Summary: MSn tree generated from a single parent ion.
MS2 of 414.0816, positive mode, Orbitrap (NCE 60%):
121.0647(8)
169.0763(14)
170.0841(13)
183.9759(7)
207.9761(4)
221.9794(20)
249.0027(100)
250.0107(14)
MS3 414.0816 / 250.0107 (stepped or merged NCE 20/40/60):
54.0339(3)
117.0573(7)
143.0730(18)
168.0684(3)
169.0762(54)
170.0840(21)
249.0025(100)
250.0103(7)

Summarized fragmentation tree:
C20H21BrN3O2+, minus C9H10NO2 gives C11H11BrN2+
What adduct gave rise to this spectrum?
[M+H]+
Predicted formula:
C20H20BrN3O2
Deduced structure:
O=C(NCCc1ccc(O)cc1)C1CCC2=Nc3ccc(Br)cc3CN21
Assigned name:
(Rac)-NMDAR antagonist 1
